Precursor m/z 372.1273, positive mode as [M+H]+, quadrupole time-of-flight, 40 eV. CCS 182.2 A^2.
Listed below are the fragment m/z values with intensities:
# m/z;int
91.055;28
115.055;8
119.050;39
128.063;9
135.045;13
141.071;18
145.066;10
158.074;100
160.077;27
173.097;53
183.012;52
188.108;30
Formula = C20H21NO4S
Fragments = 188.108 C12H14NO+, 183.012 C8H7O3S+, 173.097 C12H13O+, 160.077 C10H10NO+, 158.074 C11H10O+, 141.071 C11H9+, 119.050 C8H7O+, 91.055 C7H7+
Diagnostic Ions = 91.055 = benzyl/tropylium
Groups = methoxy, sulfonamide, benzene ring
Smiles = S(=O)(=O)(c1cccc2c1OCC2)N1Cc2ccc(OC)cc2C2(CC2)C1
